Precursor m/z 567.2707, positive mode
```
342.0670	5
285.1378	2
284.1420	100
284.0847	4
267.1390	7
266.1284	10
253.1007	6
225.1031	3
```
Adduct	[2M+H]+
Neutral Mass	283.1321
Formula	C16H17N3O2
Groups	amide; benzene ring; pyridine
Smiles	CNC(=O)Cc1ccc(NC(=O)c2cccc(C)n2)cc1
Instrument	Bruker timsTOF Pro 2
Collision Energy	40 eV
Ccs	232.8
